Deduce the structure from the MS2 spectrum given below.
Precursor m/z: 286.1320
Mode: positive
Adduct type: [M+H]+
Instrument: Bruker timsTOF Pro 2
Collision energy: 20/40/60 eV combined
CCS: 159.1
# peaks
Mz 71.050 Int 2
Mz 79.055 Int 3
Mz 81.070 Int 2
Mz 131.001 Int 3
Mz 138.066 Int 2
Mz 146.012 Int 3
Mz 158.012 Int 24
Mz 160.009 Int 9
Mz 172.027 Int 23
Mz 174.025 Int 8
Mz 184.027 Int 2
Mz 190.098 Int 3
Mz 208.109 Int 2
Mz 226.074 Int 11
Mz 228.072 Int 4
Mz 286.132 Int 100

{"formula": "C13H20ClN3O2", "smiles": "CCCOC1CCCN(c2cn[nH]c(=O)c2Cl)CC1"}
